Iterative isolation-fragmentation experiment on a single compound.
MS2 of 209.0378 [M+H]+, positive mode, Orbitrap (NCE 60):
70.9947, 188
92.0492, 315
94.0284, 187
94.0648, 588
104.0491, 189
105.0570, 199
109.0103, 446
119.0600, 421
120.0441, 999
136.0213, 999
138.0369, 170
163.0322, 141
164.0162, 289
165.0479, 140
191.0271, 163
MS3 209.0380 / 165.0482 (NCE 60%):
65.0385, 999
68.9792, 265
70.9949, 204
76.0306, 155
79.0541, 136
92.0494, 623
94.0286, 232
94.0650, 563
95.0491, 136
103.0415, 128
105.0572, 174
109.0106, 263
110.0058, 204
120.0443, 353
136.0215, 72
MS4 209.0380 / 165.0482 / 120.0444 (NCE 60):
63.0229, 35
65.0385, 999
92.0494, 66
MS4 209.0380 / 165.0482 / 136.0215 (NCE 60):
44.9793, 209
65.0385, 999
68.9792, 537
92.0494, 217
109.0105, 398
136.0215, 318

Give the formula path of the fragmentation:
C9H9N2O2S+, minus CO2 gives C8H9N2S+, minus CH3N gives C7H6NS+
- Neutral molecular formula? C9H8N2O2S
- Proposed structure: Cc1ncsc1-c1c[nH]cc1C(=O)O
